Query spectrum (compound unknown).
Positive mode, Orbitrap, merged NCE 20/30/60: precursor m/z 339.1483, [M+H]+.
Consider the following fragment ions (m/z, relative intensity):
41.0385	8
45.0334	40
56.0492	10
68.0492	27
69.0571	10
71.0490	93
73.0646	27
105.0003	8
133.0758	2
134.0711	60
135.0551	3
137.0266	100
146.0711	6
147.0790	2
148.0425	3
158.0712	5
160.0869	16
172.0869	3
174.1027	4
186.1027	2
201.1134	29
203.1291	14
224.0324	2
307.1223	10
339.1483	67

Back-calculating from [M+H]+, 339.1483 - 1.0073 yields a neutral mass of 338.1410 Da.
Tolerance 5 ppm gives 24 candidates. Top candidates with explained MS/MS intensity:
C15H22N4O3S -0.7 ppm, 100%
C13H16F2N8O -1.4 ppm, 98%
C9H23N8O2PS +2.3 ppm, 71%
C12H23FN4O4S -4.1 ppm, 67%
C10H17F3N8O2 -4.8 ppm, 88%
Tied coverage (C15H22N4O3S / C13H16F2N8O). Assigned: C15H22N4O3S | -0.7 ppm | RDBE 7
Explained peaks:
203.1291 C11H15N4+, loss of C4H8O3S
201.1134 C11H13N4+, loss of C4H10O3S
160.0869 C9H10N3+, loss of C6H13NO3S
137.0266 C4H9O3S+, loss of C11H14N4
134.0711 C7H8N3+, loss of C8H15NO3S
73.0646 C4H9O+, loss of C11H14N4O2S
71.0490 C4H7O+, loss of C11H16N4O2S
68.0492 C4H6N+, loss of C11H17N3O3S
45.0334 C2H5O+, loss of C13H18N4O2S
Suggested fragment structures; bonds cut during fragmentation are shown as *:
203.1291 *N1CCN(c2nccc(C)c2C#N)CC1
201.1134 *N1CCN(c2nccc(C)c2C#N)CC1
137.0266 *S(=O)(=O)CCCOC
134.0711 *N(*)c1nccc(C)c1C#N
Record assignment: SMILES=COCCCS(=O)(=O)N1CCN(c2nccc(C)c2C#N)CC1; formula=C15H22N4O3S
